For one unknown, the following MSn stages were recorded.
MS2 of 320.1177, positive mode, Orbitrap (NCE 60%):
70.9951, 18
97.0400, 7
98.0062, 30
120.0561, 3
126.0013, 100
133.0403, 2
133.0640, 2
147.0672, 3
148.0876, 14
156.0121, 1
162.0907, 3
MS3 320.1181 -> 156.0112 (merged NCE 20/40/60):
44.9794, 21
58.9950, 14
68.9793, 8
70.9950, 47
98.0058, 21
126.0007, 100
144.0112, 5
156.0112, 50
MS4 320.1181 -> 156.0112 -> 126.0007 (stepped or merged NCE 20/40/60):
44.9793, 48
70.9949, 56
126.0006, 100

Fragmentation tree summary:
C14H18N5O2S+ -(C8H12N4)-> C6H6NO2S+ -(CH2O)-> C5H4NOS+
1. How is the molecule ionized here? [M+H]+
2. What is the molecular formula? C14H17N5O2S
3. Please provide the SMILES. COCc1ncsc1C(=O)N1CCN(c2cnccn2)CC1
